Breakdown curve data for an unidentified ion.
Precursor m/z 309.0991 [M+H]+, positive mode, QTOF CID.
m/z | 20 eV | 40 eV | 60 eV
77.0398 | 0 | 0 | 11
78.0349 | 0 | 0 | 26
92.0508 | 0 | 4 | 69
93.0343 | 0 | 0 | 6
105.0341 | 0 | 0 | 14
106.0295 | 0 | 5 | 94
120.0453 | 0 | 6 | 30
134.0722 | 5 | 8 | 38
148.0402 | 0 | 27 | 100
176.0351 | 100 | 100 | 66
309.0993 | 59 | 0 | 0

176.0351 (C9H6NO3+) dominates at low energy and 148.0402 (C8H6NO2+) at high energy.
1. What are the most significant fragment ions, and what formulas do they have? 176.0351 C9H6NO3+; 148.0402 C8H6NO2+; 134.0722 C7H8N3+; 120.0453 C7H6NO+; 106.0295 C6H4NO+; 105.0341 C7H5O+; 92.0508 C6H6N+; 78.0349 C5H4N+
2. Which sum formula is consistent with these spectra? C16H12N4O3
3. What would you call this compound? N-(1H-1,3-benzodiazol-2-yl)-3-oxo-3,4-dihydro-2H-1,4-benzoxazine-7-carboxamide
4. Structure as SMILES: O=C1COc2cc(C(=O)Nc3nc4ccccc4[nH]3)ccc2N1
